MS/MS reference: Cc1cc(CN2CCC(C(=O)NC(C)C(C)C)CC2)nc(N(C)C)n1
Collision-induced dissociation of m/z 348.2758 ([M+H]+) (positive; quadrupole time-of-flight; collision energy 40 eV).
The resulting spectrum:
<pre>
96.0810 -- 12;
98.0602 -- 4;
112.0761 -- 8;
123.0920 -- 6;
124.0759 -- 4;
126.0920 -- 8;
138.1032 -- 32;
150.1030 -- 12;
151.1108 -- 33;
168.1390 -- 3;
179.1297 -- 7;
202.1337 -- 3;
211.1807 -- 18;
231.1602 -- 8;
233.1403 -- 3;
233.1761 -- 31;
243.1603 -- 7;
260.1877 -- 11;
261.1712 -- 100;
348.2755 -- 11
</pre>
